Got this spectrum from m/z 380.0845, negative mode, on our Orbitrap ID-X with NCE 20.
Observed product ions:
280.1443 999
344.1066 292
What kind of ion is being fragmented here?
[M+Cl]-
Formula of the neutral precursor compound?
C17H19N3O3S
Product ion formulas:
344.1066 C17H18N3O3S-; 280.1443 C17H18N3O-
Which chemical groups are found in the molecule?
amide, aniline nitrogen, sulfonamide, benzene ring
SMILES:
CC(C(=O)Nc1ccc2c(c1)N(C)S(=O)(=O)N2C)c1ccccc1
